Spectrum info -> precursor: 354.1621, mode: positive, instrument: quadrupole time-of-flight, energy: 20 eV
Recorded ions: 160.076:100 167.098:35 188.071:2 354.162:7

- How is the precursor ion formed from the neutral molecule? [M+H]+
- Possible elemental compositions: C14H25ClF5NO (+1.0 ppm), C20H20FN3O2 (+2.5 ppm), C23H19N3O (+5.7 ppm); 54 CHNOPSFCl formulas within 10 ppm
- What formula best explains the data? C20H20FN3O2
- Which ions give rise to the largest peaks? 167.098 C9H12FN2+; 160.076 C10H10NO+
- Double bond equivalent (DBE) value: 12
- Structural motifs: amide; methoxy; aniline nitrogen; benzene ring; indole; aryl fluoride
- Structure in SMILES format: COc1cccc2[nH]cc(CC(=O)N3CCN(C)c4ccc(F)cc43)c12
